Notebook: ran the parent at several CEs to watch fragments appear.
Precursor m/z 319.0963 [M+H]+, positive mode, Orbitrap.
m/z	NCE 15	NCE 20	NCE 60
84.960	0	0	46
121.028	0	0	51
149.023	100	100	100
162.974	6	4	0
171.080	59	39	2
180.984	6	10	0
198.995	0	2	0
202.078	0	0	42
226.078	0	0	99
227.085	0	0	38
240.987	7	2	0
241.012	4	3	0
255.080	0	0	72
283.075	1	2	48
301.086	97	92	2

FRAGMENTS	301.086 C20H13O3+, 283.075 C20H11O2+, 255.080 C19H11O+, 227.085 C18H11+, 226.078 C18H10+, 171.080 C12H11O+, 149.023 C8H5O3+, 121.028 C7H5O2+
FORMULA	C20H14O4
CLASS	Benzenoids > Benzene and substituted derivatives > Benzophenones
SMILES	O=C(O)c1ccccc1C(=O)c1ccc(O)c(-c2ccccc2)c1
NAME	Fendizoic acid
